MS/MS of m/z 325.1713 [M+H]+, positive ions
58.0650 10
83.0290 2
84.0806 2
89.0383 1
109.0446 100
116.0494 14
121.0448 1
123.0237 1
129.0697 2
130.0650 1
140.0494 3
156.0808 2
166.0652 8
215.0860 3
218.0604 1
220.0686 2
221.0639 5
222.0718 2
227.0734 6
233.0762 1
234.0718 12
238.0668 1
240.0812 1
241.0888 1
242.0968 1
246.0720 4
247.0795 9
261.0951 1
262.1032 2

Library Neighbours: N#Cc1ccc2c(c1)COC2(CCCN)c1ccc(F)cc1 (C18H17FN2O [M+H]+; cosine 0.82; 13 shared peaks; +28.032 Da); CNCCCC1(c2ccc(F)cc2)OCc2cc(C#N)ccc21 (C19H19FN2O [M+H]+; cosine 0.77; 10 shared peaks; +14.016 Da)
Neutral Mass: 324.1638
Formula: C20H21FN2O
Fragments: 247.0795 C17H10FN+; 234.0718 C16H9FN+; 116.0494 C8H6N+; 109.0446 C7H6F+; 58.0650 C3H8N+
Class: Benzene and substituted derivatives / Phenylbutylamines
Groups: tertiary amine; nitrile; benzene ring; aryl fluoride
Smiles: C(CCC1(c2ccc(F)cc2)OCc2cc(C#N)ccc21)N(C)C
Name: Escitalopram
Instrument: Orbitrap ID-X
Collision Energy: NCE 60%
